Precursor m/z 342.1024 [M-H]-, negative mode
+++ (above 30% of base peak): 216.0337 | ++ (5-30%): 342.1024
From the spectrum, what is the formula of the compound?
C15H21NO6S
Formula, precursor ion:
C15H20NO6S-
Assign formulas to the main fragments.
216.0337 C8H10NO4S-
SMILES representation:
COc1ccc(OC)c(S(=O)(=O)NC2(CC(=O)O)CCCC2)c1
MS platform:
Orbitrap ID-X
Energy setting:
NCE 20
